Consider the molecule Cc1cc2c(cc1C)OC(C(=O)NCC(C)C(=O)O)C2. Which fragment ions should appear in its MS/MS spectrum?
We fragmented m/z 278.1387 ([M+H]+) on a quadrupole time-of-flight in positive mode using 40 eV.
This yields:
86.0613 [5] C4H8NO+ | 91.0553 [13] C7H7+ | 103.0556 [4] C8H7+ | 115.0544 [3] C9H7+ | 119.0867 [100] C9H11+ | 129.0704 [4] C10H9+
147.0815 [48] C10H11O+
